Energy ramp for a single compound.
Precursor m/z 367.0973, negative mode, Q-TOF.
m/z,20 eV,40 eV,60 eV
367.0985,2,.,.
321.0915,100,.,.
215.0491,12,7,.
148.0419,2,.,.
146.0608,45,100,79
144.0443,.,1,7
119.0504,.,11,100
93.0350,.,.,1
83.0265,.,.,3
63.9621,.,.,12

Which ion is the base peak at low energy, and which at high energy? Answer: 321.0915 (C15H17N2O4S-) and 119.0504 (C8H7O-), respectively.
Which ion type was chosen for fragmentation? [M+HCOO]-. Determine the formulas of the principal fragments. 321.0915 C15H17N2O4S-; 146.0608 C9H8NO-; 119.0504 C8H7O-; 63.9621 O2S-. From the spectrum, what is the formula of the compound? C15H18N2O4S. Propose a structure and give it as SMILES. O=C(NCc1cc2ccccc2o1)NCC1CCS(=O)(=O)C1.
